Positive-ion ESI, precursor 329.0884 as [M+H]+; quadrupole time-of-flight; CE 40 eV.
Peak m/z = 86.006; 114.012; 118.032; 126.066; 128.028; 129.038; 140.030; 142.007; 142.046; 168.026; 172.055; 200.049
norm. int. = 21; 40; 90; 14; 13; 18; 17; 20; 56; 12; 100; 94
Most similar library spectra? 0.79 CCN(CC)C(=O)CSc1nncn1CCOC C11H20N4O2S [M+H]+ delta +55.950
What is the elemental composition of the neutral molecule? C13H14F2N4O2S
What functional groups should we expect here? amide, methoxy, thioether, benzene ring, aryl fluoride
Please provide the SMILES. COCCn1cnnc1SCC(=O)Nc1cc(F)ccc1F
